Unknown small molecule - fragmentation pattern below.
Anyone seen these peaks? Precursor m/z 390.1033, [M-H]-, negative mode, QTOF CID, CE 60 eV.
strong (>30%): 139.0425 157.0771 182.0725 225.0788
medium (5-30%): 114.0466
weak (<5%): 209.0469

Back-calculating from [M-H]-, 390.1033 + 1.0073 yields a neutral mass of 391.1106 Da.
Accurate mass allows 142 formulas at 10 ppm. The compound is C20H17N5O2S (+0.7 ppm, 15 rings plus double bonds).
Product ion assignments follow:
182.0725 C11H8N3-, loss of C9H8N2O2S
157.0771 C10H9N2-, loss of C10H7N3O2S
139.0425 C10H5N-, loss of C10H11N4O2S
Proposed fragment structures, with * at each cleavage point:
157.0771 *c1cn(C)nc1-c1ccccc1
Note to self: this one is COc1ccc(-c2nsc(NC(=O)c3cn(C)nc3-c3ccccc3)n2)cc1, C20H17N5O2S.
